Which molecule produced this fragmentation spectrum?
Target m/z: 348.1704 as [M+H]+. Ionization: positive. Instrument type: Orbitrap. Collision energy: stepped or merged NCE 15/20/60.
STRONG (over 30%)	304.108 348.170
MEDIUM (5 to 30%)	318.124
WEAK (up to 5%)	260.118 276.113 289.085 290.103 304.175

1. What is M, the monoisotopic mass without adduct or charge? 347.1634
2. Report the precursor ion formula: C21H22N3O2+
3. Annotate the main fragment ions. 318.124 C19H16N3O2+; 304.108 C18H14N3O2+; 276.113 C17H14N3O+; 260.118 C17H14N3+
4. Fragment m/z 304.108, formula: C18H14N3O2+
5. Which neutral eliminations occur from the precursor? C4H8O2 (C4H8O2) to 260.118
6. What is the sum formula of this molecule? C21H21N3O2
7. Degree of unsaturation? 13
8. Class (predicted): Phenylpropanoids and polyketides / Coumarins and derivatives
9. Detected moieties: aniline nitrogen, benzene ring, imidazole
10. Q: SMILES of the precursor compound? CCN(CC)c1ccc2cc(-c3nc4ccccc4n3C)c(=O)oc2c1
11. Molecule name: Coumarin 30
